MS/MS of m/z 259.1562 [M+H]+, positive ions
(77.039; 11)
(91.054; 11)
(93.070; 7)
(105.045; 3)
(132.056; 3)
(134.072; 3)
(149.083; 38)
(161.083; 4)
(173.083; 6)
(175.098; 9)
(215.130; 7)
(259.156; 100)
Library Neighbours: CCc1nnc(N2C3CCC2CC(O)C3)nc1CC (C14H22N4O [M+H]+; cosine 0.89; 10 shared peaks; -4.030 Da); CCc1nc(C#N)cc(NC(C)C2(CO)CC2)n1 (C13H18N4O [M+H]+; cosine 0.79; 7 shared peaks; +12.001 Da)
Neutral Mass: 258.1481
Candidate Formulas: C12H23N2O2P (-3.1 ppm), C14H18N4O (+3.3 ppm), C13H23ClN2O (-3.7 ppm), C13H22O5 (+8.5 ppm), C11H22N4OS (-9.7 ppm); 11 CHNOPSFCl formulas within 10 ppm
Formula: C14H18N4O
Fragments: 215.130 C12H15N4+, 175.098 C9H11N4+, 149.083 C7H9N4+, 91.054 C7H7+, 77.039 C6H5+
Groups: alcohol, nitrile, piperidine, pyrrolidine
Smiles: Cc1nnc(N2C3CCC2CC(O)C3)c(C#N)c1C
Name: 3-{3-hydroxy-8-azabicyclo[3.2.1]octan-8-yl}-5,6-dimethylpyridazine-4-carbonitrile
Instrument: Bruker timsTOF Pro 2
Collision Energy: 20/40/60 eV combined
Ccs: 160.2
